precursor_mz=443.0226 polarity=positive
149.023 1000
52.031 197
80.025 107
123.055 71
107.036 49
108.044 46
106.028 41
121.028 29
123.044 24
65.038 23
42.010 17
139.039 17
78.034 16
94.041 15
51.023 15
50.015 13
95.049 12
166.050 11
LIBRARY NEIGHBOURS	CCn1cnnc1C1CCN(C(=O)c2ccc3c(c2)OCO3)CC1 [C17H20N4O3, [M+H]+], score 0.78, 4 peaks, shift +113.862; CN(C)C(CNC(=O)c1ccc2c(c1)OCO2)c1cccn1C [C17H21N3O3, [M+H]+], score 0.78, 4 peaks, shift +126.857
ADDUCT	[M+H]+
FORMULA	C20H15BrN2O5
FRAGMENTS	149.023 C8H5O3+; 80.025 C5H4O+; 52.031 C4H4+
SMILES	O=C(NN=Cc1ccc(COc2ccc(Br)cc2)o1)c1ccc2c(c1)OCO2
INSTRUMENT	Orbitrap ID-X
COLLISION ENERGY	60% (normalized)
